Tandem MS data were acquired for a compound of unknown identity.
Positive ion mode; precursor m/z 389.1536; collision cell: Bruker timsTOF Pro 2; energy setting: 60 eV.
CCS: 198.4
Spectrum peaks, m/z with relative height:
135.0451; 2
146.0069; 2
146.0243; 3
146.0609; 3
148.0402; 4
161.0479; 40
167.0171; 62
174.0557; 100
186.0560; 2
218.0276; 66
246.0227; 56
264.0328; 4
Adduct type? [M+H]+. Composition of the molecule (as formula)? C20H24N2O4S. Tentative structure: C1CN(C(=O)c2csc(-c3ccc4c(c3)OCCO4)n2)CCC1(O)CCC.
